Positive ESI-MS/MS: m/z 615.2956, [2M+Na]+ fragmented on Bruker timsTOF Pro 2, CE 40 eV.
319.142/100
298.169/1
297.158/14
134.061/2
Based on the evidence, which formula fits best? C18H20N2O2
Major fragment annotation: 319.142 C18H20N2NaO2+
Please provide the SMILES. C1CC1c1[nH]ccc1C(=O)N1CCC(Oc2ccccc2)C1
